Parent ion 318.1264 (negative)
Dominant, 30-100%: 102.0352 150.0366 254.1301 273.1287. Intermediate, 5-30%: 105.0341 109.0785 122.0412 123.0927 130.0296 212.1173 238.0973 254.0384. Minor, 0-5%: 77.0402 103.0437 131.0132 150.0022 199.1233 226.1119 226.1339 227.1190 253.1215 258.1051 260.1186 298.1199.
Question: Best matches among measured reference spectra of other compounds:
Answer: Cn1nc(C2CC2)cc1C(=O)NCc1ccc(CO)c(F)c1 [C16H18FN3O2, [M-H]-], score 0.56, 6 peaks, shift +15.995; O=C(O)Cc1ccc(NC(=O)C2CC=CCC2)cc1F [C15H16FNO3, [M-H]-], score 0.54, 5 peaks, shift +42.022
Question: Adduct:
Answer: [M-H]-
Question: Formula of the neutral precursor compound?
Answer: C16H18FN3O3
Question: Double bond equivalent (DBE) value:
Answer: 9
Question: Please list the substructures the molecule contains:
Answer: carboxylic acid; amide; benzene ring; pyrazole; aryl fluoride
Question: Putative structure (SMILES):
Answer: CC(C)c1cc(C(=O)Nc2ccc(CC(=O)O)c(F)c2)n(C)n1
Question: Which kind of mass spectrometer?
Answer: Bruker timsTOF Pro 2
Question: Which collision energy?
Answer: 40 eV
Question: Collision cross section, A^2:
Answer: 182.1
